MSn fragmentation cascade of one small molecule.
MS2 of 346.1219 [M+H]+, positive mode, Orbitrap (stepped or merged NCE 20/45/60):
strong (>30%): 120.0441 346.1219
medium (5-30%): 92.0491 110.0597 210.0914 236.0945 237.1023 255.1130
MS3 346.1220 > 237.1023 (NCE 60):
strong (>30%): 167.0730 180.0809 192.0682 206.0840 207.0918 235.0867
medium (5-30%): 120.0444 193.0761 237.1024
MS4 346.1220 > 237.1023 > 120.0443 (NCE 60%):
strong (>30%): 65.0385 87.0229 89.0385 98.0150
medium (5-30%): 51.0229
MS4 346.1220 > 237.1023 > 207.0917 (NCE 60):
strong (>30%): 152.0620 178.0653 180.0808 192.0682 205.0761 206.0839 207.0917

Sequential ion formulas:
C17H20N3O3S+ -(C2H7NO2S)-> C15H13N2O+ -(C8H7N)-> C7H6NO+
C17H20N3O3S+ -(C2H7NO2S)-> C15H13N2O+ -(CH2O)-> C14H11N2+
Write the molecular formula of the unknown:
C17H19N3O3S
Candidate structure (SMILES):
Cc1ccc(C(=O)N2CCc3ccc(S(=O)(=O)N(C)C)cc32)cn1
